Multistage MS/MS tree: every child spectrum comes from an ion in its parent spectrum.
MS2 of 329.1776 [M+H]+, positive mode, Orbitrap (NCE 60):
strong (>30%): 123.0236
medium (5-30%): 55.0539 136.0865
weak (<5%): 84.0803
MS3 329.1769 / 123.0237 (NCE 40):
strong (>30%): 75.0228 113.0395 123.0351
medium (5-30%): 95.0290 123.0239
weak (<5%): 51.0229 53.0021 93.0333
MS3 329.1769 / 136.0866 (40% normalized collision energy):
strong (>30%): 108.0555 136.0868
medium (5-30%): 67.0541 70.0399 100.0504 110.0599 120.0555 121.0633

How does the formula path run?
C18H22FN4O+, minus C11H18N4 gives C7H4FO+
C18H22FN4O+, minus C11H12FNO gives C7H10N3+
- What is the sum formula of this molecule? C18H21FN4O
- Assigned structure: O=C(c1ccccc1F)N1CCCCC1c1nncn1CC1CC1
- What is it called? 2-[4-(CYCLOPROPYLMETHYL)-4H-1,2,4-TRIAZOL-3-YL]-1-(2-FLUOROBENZOYL)PIPERIDINE
